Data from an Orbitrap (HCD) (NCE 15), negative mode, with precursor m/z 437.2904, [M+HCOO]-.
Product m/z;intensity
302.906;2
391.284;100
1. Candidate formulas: C19H41ClN4O2 (+1.0 ppm), C24H40O4 (-1.2 ppm), C17H37FN6O3 (+2.8 ppm), C17H40N6O2S (-2.9 ppm), C21H41FO5 (-4.1 ppm); 10 CHNOPSFCl formulas within 5 ppm
2. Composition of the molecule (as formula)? C24H40O4
3. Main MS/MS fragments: 391.284 C24H39O4-
4. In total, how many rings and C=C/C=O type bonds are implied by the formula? 5
5. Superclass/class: Steroids and steroid derivatives / Bile acids, alcohols and derivatives
6. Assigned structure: CC(CCC(=O)O)C1CCC2C3CCC4CC(O)CCC4(C)C3CC(O)C12C
7. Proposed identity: Deoxycholic acid
